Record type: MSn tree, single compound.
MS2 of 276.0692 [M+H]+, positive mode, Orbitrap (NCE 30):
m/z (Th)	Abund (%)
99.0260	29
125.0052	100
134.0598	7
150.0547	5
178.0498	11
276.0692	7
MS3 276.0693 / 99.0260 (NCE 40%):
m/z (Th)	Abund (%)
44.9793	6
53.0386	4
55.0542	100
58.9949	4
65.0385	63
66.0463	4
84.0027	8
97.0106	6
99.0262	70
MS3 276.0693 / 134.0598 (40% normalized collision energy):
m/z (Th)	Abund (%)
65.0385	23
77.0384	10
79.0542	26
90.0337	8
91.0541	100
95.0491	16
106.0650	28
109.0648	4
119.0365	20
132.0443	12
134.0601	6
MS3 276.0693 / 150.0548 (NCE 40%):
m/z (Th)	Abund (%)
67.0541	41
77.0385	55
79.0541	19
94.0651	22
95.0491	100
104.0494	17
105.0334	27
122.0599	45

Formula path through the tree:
C14H14NO3S+, minus C9H7NO3 gives C5H7S+
C14H14NO3S+, minus C6H6O2S gives C8H8NO+
C14H14NO3S+, minus C6H6OS gives C8H8NO2+
{"formula": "C14H13NO3S", "smiles": "Cc1cc(NC(=O)c2cscc2C)ccc1C(=O)O"}
